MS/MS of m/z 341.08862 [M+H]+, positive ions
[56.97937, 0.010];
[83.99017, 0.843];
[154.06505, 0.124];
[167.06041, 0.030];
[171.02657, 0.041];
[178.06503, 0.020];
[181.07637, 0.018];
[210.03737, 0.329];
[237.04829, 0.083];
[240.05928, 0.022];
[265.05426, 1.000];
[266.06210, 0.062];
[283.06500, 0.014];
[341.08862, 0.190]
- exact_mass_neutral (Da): 340.0816
- Assigned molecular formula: C17H16N4S2
- Formula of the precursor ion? C17H17N4S2+
- Translate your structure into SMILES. CCCSCc1nnc2sc(-c3cccc4ccccc34)nn12
- Which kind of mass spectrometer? Orbitrap ID-X
- CE: 30% (normalized)
